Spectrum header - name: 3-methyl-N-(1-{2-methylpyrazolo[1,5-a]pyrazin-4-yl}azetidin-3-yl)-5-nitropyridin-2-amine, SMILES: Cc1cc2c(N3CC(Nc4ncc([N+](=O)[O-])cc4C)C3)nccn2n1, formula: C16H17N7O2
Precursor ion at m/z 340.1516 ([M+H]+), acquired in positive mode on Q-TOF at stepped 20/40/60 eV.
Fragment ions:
Strong: 146.0803 / 187.0987 [C10H11N4+] / 340.1528 [C16H18N7O2+]
Medium: 119.0616 [C7H7N2+] / 120.0572 [C6H6N3+] / 132.0612 / 133.0728 / 145.0756 [C9H9N2+] / 160.0881 [C9H10N3+] / 170.0722 [C10H8N3+] / 192.0777 [C9H10N3O2+]
Weak: 171.0761
Collision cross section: 182.1
